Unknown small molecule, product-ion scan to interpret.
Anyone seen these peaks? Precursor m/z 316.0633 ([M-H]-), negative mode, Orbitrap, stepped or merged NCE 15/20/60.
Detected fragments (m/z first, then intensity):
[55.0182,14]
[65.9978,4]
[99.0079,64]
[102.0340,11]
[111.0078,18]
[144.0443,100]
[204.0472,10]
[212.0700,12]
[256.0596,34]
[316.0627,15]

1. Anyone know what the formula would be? C16H15NO4S
2. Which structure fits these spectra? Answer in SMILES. O=C(O)CC1CC(C(=O)c2ccccc2)=C2SCCN2C1=O
